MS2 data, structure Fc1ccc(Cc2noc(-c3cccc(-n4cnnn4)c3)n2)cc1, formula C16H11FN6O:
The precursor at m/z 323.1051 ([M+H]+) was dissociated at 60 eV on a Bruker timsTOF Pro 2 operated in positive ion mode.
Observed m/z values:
76.0315 → 2 / 83.0297 → 39 / 89.0390 → 4 (C7H5+) / 90.0343 → 35 / 102.0344 → 7 / 109.0452 → 100 (C7H6F+) / 117.0453 → 29 (C7H5N2+) / 145.0467 → 4 /
146.0590 → 3 / 169.0446 → 3 / 170.0526 → 2
